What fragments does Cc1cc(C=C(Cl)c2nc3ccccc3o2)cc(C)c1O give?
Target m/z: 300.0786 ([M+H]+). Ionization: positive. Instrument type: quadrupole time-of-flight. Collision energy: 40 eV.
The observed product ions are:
145.0654:26[C10H9O+] 193.0425:8 220.0779:22[C15H10NO+] 221.0841:33[C15H11NO+] 236.1079:25[C16H14NO+] 246.0923:17[C17H12NO+] 248.0731:6[C16H10NO2+] 248.1072:8[C17H14NO+] 249.0800:43[C16H11NO2+] 250.0863:25[C16H12NO2+] 264.1026:100[C17H14NO2+] 300.0799:24[C17H15ClNO2+]
